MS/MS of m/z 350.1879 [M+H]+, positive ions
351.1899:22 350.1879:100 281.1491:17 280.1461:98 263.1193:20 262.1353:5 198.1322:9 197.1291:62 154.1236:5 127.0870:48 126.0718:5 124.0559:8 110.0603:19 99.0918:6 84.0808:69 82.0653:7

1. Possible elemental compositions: C18H24FN3O3 (+1.3 ppm), C13H22F3N7O (-9.1 ppm), C16H32NO3PS (-9.8 ppm); 38 CHNOPSFCl formulas within 10 ppm
2. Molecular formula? C18H24FN3O3
3. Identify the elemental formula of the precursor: C18H25FN3O3+
4. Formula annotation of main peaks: 280.1461 C14H19FN3O2+; 263.1193 C14H16FN2O2+; 127.0870 C6H11N2O+; 124.0559 C7H7FN+; 110.0603 C6H8NO+; 99.0918 C5H11N2+; 84.0808 C5H10N+; 82.0653 C5H8N+
5. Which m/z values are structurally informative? 84.0808 = tetrahydropyridinium (piperidine type)
6. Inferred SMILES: Cc1ccc(F)c(NC(=O)C(=O)N2CCCC(NC(=O)C(C)C)C2)c1
7. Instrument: Bruker timsTOF Pro 2
8. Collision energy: 20/40/60 eV combined
9. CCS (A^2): 186.1
